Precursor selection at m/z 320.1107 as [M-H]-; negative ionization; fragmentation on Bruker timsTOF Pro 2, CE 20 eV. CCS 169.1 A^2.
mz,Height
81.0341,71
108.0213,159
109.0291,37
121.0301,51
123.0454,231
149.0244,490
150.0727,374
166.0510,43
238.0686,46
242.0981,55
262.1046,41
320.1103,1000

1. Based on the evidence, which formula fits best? C17H17F2NO3
2. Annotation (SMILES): CC(CNC(=O)COc1ccccc1O)c1ccc(F)cc1F
